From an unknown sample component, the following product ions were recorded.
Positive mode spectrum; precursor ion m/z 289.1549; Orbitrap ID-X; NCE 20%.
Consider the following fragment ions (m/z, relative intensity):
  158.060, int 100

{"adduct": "[M+H]+", "formula": "C16H20N2O3", "class": "Organic acids and derivatives > Carboxylic acids and derivatives", "name": "(2S,3R)-3-methyl-2-(1-methyl-1H-indole-5-carboxamido)pentanoic acid", "smiles": "CCC(C)C(NC(=O)c1ccc2c(ccn2C)c1)C(=O)O"}
